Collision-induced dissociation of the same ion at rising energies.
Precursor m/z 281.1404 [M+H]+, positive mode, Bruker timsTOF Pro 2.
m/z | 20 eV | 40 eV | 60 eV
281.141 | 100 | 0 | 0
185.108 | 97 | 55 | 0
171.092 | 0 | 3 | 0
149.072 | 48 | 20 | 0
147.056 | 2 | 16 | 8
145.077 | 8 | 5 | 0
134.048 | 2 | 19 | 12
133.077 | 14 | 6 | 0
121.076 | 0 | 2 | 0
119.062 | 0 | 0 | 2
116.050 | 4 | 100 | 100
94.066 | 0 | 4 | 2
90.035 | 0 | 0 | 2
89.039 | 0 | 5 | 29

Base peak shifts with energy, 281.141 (C16H17N4O+) first, then 116.050 (C8H6N+) at the top of the ramp.
Q: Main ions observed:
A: 185.108 C12H13N2+; 149.072 C8H9N2O+; 147.056 C8H7N2O+; 134.048 C7H6N2O+; 133.077 C8H9N2+; 116.050 C8H6N+; 89.039 C7H5+
Q: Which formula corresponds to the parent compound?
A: C16H16N4O
Q: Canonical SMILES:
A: C1CCC(c2ccc(O)nn2)N1Cc1ccccc1C#N
